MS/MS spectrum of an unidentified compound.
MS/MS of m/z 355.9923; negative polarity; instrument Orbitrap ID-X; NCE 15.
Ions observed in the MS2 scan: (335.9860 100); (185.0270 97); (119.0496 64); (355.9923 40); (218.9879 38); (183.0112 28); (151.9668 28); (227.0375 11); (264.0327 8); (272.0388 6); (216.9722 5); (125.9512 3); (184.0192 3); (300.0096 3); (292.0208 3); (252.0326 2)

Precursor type [M-H]-; M(neutral) = 355.9923 + 1.0073 = 356.9996 Da.
Accurate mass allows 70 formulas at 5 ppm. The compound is C12H14Cl2FNO4S (-2.5 ppm, 5 rings plus double bonds).
Given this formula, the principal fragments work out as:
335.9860 C12H12Cl2NO4S-, loss of hydrogen fluoride (FH)
272.0388 C11H11FNO4S-, loss of CH2Cl2
264.0327 C12H10NO4S-, loss of Cl2FH3
227.0375 C10H11O4S-, loss of C2H2Cl2FN
185.0270 C8H9O3S-, loss of C4H4Cl2FNO
183.0112 C8H7O3S-, loss of C4H6Cl2FNO
151.9668 C4H4Cl2NO-, loss of C8H9FO3S
Thus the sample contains Florfenicol (C12H14Cl2FNO4S), drawn as C(CF)(NC(=O)C(Cl)Cl)C(O)c1ccc(S(C)(=O)=O)cc1.
So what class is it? Benzene and substituted derivatives / Benzenesulfonyl compounds
